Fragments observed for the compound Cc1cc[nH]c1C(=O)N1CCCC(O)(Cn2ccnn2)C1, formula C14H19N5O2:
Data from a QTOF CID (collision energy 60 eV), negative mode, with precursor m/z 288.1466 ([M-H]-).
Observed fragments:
68.025 <999> C2H2N3-, 80.050 <507> C5H6N-, 84.046 <151> C4H6NO-, 260.037 <30>, 170.083 <30> C6H10N4O2-
CCS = 175.0
